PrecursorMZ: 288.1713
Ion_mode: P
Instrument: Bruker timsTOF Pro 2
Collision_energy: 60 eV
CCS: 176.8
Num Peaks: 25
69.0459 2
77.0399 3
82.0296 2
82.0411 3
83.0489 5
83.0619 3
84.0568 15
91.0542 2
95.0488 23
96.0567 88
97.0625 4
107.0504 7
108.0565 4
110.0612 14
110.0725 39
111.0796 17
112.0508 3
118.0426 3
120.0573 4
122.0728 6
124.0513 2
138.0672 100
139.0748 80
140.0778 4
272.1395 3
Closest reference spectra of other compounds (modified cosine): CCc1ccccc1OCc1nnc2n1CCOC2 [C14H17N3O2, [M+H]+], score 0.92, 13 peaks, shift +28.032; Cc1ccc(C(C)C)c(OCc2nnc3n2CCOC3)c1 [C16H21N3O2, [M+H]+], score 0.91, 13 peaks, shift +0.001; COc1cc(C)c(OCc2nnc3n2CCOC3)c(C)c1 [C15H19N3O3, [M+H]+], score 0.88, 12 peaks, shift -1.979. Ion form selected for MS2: [M+H]+. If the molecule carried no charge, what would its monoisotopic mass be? 287.1634. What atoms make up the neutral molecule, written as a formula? C16H21N3O2. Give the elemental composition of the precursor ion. C16H22N3O2+. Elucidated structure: CC(C)(C)c1ccc(OCc2nnc3n2CCOC3)cc1.
